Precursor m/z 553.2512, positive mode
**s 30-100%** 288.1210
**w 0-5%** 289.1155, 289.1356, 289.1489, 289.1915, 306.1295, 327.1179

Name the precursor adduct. [2M+Na]+. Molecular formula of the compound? C14H19NO4. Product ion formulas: 288.1210 C14H19NNaO4+. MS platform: Bruker timsTOF Pro 2. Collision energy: 40 eV. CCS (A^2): 239.4.
